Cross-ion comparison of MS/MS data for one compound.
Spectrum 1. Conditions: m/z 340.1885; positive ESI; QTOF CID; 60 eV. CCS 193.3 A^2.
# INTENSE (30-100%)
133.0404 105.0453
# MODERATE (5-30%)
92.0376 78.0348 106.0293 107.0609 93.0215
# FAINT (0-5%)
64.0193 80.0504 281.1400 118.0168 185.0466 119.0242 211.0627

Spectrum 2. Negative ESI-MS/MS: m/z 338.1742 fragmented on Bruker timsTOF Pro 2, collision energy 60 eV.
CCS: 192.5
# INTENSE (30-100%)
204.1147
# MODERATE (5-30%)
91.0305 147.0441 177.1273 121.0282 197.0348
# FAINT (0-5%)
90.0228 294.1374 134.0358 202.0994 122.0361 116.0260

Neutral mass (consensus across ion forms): 339.1812 from 340.1885 as [M+H]+; 339.1815 from 338.1742 as [M-H]-
- Based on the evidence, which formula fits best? C17H21N7O
- Interpreted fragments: from the [M-H]- precursor, 204.1147 C11H14N3O-; 134.0358 C6H4N3O-; 122.0361 C5H4N3O-; 91.0305 C5H3N2-; 90.0228 C5H2N2-
- Connectivity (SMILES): Cn1nnc2cc(C(=O)Nc3cc(C4CCCCCC4)[nH]n3)cnc21
